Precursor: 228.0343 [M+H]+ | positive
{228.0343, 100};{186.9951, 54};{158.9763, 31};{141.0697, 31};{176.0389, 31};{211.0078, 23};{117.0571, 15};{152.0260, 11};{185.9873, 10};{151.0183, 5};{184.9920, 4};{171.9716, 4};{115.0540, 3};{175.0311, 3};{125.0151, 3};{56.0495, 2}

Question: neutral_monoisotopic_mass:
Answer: 227.0269
Question: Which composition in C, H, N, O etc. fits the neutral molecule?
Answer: C11H11Cl2N
Question: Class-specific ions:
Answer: 125.0151 = chlorobenzyl
Question: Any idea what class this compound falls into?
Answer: Phenylpiperidines
Question: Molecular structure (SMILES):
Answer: Clc1ccc(C23CNCC2C3)cc1Cl
Question: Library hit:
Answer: Amitifadine
Question: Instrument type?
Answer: Orbitrap ID-X
Question: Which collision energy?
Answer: NCE 20/30/60 merged
